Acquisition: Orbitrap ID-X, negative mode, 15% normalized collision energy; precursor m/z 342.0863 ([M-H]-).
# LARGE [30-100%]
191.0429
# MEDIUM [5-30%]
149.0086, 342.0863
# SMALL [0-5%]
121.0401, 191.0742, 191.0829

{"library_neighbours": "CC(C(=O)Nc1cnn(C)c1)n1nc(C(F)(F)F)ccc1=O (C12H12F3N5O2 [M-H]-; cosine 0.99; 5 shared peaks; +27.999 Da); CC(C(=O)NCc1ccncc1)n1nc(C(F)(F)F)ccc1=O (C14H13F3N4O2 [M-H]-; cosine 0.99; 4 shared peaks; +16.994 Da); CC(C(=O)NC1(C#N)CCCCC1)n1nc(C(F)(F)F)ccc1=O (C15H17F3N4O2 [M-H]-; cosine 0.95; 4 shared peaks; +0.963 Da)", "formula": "C15H13F4N3O2", "groups": "amide; benzene ring; trifluoromethyl; aryl fluoride", "smiles": "Cc1ccc(F)cc1NC(=O)C(C)n1nc(C(F)(F)F)ccc1=O"}
